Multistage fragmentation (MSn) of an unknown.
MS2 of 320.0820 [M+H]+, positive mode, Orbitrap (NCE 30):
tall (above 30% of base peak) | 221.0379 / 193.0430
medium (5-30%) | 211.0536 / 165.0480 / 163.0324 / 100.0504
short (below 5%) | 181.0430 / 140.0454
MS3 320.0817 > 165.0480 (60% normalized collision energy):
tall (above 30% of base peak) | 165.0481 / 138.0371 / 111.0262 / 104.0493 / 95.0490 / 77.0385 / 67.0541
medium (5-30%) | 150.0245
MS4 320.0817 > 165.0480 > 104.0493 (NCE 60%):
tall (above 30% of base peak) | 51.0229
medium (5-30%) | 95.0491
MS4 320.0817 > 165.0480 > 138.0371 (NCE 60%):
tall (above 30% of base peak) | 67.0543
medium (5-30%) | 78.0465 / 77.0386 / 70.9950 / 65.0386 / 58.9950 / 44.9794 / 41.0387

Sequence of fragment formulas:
C13H14N5O3S+ -(C5H5N3O3)-> C8H9N2S+ -(CH3NS)-> C7H6N+
C13H14N5O3S+ -(C5H5N3O3)-> C8H9N2S+ -(CHN)-> C7H8NS+
Formula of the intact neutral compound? C13H13N5O3S
Structure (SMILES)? Cc1noc(NC(=O)Cn2cnc3sc(C)c(C)c3c2=O)n1
What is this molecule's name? 2-{5,6-dimethyl-4-oxo-3H,4H-thieno[2,3-d]pyrimidin-3-yl}-N-(3-methyl-1,2,4-oxadiazol-5-yl)acetamide
